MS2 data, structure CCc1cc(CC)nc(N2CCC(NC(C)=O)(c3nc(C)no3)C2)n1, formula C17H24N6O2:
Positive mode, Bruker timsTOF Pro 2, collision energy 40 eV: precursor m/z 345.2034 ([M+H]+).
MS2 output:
83.0244[170]
110.0603[49]
110.0968[40]
135.0920[73]
152.1186[236]
164.1184[468]
178.1340[43]
187.1115[43]
190.1333[71]
192.1499[95]
202.1342[546]
204.1487[121]
217.1452[68]
219.1607[999]
230.1291[162]
243.1606[141]
245.1400[39]
261.1715[130]
286.1666[85]
303.1931[103]
CCS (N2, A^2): 187.2
